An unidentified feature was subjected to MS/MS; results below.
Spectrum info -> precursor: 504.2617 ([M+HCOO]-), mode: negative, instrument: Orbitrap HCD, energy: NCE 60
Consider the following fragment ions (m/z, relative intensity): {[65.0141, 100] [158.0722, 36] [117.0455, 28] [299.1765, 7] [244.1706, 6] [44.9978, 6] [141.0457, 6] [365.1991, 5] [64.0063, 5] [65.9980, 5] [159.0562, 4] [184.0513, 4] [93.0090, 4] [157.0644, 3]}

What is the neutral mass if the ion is [M+HCOO]-? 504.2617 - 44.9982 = 459.2635 Da.
formula_candidates=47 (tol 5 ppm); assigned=C27H33N5O2; error=+0.2 ppm; rdbe=14
With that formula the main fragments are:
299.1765 C18H23N2O2-, loss of C10H11N3O2
244.1706 C16H22NO-, loss of C12H12N4O3
158.0722 C9H8N3-, loss of C19H26N2O4
117.0455 C7H5N2-, loss of C21H29N3O4
65.0141 C3HN2-, loss of C25H33N3O4
What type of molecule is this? Organoheterocyclic compounds > Azoles > Pyrazoles
Compound: Nc1c(C(=O)NCc2ccc(C(=O)NCCCC3CCCCC3)cc2)cnn1-c1ccccc1; Formula: C27H33N5O2
